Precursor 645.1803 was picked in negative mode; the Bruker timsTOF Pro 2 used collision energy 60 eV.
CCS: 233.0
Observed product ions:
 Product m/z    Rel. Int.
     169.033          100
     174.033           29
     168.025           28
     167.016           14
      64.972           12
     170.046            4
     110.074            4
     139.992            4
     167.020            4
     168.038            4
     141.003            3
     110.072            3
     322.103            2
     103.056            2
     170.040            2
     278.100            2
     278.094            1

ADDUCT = [2M-H]-
NEUTRAL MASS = 323.0940
FORMULA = C14H17N3O4S
RDBE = 8
SMILES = CCc1ccc(S(=O)(=O)N(C)c2cnn(C)c2)cc1C(=O)O
